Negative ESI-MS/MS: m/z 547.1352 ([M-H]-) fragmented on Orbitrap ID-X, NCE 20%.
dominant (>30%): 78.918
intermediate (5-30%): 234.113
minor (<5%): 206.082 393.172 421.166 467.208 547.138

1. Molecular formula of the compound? C28H29BrN4O3
2. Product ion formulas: 467.208 C28H27N4O3-; 234.113 C13H16NO3-; 78.918 Br-
3. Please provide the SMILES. CCOC(=O)C(Cc1ccc(Nc2nccc3ccncc23)cc1)NC1=C(Br)C(=O)C12CCCCC2
4. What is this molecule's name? Zaurategrast ethyl ester
